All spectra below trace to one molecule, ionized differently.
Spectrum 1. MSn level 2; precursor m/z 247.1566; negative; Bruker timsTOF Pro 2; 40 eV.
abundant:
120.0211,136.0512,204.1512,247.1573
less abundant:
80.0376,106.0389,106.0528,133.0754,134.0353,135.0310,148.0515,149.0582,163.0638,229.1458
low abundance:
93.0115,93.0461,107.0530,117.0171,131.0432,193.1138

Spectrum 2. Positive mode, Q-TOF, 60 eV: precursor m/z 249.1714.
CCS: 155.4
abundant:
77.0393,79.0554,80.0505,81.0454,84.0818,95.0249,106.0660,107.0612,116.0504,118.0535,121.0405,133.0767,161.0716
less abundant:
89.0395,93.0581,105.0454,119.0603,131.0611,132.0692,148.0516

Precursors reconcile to 248.1639 from 247.1566 as [M-H]-, 248.1641 from 249.1714 as [M+H]+.
formula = C13H20N4O
fragments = from the [M+H]+ precursor, 133.0767 C8H9N2+; 106.0660 C7H8N+; 84.0818 C5H10N+; 80.0505 C5H6N+; 77.0393 C6H5+
smiles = NC(=O)c1cn[nH]c1C1CCCCN1CC1CC1
name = 5-[1-(cyclopropylmethyl)piperidin-2-yl]-1H-pyrazole-4-carboxamide
